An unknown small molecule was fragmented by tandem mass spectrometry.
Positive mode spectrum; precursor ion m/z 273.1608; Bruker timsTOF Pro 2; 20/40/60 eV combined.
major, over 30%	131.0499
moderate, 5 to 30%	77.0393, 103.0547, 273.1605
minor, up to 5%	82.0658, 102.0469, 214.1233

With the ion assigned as [M+H]+, the free molecule has mass 273.1608 - 1.0073 = 272.1535.
Exam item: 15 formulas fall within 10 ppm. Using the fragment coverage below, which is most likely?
C7H22FN6O2P +3.4 ppm, 89%
C16H20N2O2 +3.8 ppm, 100%
C11H21ClN6 +7.0 ppm, 86%
Best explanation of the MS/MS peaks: C16H20N2O2 (+3.8 ppm, RDBE 8).
Diagnostic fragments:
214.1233 C14H16NO+, loss of C2H5NO
131.0499 C9H7O+, loss of C7H14N2O
103.0547 C8H7+, loss of C8H14N2O2
77.0393 C6H5+, loss of C10H16N2O2; phenyl
Q: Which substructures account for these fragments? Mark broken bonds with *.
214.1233 *C1CCN(Cc2coc3ccccc23)CC1
131.0499 *Cc1coc2ccccc12
Result: N-{1-[(1-benzofuran-3-yl)methyl]piperidin-4-yl}acetamide | C16H20N2O2 | CC(=O)NC1CCN(Cc2coc3ccccc23)CC1
